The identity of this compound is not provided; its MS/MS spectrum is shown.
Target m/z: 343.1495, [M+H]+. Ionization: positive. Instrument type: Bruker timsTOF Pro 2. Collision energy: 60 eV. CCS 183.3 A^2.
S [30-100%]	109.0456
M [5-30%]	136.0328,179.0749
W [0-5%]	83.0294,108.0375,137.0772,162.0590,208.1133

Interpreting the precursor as [M+H]+ gives M = 343.1495 - 1.0073, i.e. 342.1422 Da.
Accurate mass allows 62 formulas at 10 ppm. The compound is C16H23FN2O3S (+2.6 ppm, 6 rings plus double bonds).
Assign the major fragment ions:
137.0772 C9H10F+, loss of C7H14N2O3S
136.0328 C8H5FO+, loss of C8H19N2O2S
109.0456 C7H6F+, loss of C9H18N2O3S; fluorobenzyl
108.0375 C7H5F+, loss of C9H19N2O3S
Confirmed: CCC(C(=O)NCCN1CCS(=O)(=O)CC1)c1ccc(F)cc1 (C16H23FN2O3S).
